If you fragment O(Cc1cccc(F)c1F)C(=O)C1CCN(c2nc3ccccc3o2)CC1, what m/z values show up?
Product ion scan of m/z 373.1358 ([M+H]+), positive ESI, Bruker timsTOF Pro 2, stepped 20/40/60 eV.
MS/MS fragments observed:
101.0200;36
107.0295;26 <C7H4F+>
120.0448;30 <C7H6NO+>
127.0361;873 <C7H5F2+>
133.0526;46
134.0480;70 <C7H6N2O+>
146.0605;85 <C9H8NO+>
147.0559;161
147.0684;30
160.0651;29
161.0711;52 <C9H9N2O+>
173.0713;52 <C10H9N2O+>
174.0784;30 <C10H10N2O+>
187.0872;40
201.1028;154
229.0973;28 <C13H13N2O2+>
231.0768;23 <C12H11N2O3+>
245.0924;26 <C13H13N2O3+>
246.1002;238 <C13H14N2O3+>
373.1365;999 <C20H19F2N2O3+>
